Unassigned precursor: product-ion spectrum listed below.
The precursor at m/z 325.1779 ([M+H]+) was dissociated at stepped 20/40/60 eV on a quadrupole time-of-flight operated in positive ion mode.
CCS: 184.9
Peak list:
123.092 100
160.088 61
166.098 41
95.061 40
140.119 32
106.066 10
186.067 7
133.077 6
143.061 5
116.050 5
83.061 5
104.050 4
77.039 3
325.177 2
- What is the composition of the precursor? C17H21N6O+
- Assign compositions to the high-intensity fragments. 166.098 C8H12N3O+; 160.088 C9H10N3+; 123.092 C7H11N2+
- Peak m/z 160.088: C9H10N3+
- Are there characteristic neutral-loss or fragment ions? 77.039 = phenyl
- Formula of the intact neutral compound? C17H20N6O
- Proposed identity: 3-[1-(5-methyl-1H-pyrazol-3-yl)propan-2-yl]-1-(1-phenyl-1H-pyrazol-4-yl)urea
- What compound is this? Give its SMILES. Cc1cc(CC(C)NC(=O)Nc2cnn(-c3ccccc3)c2)n[nH]1
